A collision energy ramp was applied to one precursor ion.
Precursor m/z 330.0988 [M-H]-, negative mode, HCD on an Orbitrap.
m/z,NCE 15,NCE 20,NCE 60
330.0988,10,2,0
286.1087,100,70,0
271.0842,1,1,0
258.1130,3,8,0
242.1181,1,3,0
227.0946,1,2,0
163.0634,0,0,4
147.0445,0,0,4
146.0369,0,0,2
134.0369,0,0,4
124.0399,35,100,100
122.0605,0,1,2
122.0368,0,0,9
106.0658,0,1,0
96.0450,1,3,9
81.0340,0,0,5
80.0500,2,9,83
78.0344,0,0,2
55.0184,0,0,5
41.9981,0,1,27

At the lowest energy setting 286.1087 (C16H16NO4-) is the base peak; at the highest, 124.0399 (C6H6NO2-) is.
fragments: 286.1087 C16H16NO4-, 124.0399 C6H6NO2-, 80.0500 C5H6N-, 41.9981 CNO-
formula: C17H17NO6
smiles: OC(=O)c1oc(C(=O)NC2COc3c(cccc3OC)C2)cc1C
